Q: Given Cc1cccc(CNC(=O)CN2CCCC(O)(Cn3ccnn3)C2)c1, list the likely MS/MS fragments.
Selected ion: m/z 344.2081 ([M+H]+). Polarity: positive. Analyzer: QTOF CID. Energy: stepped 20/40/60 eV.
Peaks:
Intense: 105.071 [C8H9+] 195.125 [C9H15N4O+] 257.166 [C16H21N2O+] 344.208 [C18H26N5O2+]
Moderate: 96.082 [C6H10N+] 98.061 [C5H8NO+] 108.082 [C7H10N+] 110.097 [C7H12N+] 126.092 [C7H12NO+] 167.119 [C9H15N2O+] 245.166 [C15H21N2O+] 275.176 [C16H23N2O2+]
Faint: 77.039 [C6H5+] 79.055 [C6H7+] 98.097 [C6H12N+] 103.055 [C8H7+] 112.076 [C6H10NO+] 136.077 [C8H10NO+] 171.114 [C8H15N2O2+] 326.198 [C18H24N5O+]
CCS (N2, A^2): 188.8
